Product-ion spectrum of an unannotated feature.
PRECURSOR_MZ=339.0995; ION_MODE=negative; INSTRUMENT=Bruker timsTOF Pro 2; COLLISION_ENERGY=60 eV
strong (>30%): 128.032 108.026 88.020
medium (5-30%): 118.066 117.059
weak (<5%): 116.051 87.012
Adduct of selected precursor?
[M-H]-
Which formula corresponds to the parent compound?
C16H18F2N2O2S
Compound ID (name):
N-(4-{1-[(3,5-difluorophenyl)amino]ethyl}phenyl)ethane-1-sulfonamide
SMILES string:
CCS(=O)(=O)Nc1ccc(C(C)Nc2cc(F)cc(F)c2)cc1
